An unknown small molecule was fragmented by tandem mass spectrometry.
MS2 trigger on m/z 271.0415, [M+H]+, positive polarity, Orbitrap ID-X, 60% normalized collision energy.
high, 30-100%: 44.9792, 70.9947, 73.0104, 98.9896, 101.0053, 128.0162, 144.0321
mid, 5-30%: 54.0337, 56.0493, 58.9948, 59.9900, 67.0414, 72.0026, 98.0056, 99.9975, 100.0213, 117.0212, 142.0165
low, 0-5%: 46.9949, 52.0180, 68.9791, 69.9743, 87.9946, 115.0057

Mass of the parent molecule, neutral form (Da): 270.0342. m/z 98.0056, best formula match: C4H4NS+. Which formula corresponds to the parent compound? C10H11ClN4OS. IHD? 7. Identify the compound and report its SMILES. c1(Cl)cncnc1N(C)Cc1csnc1OC.
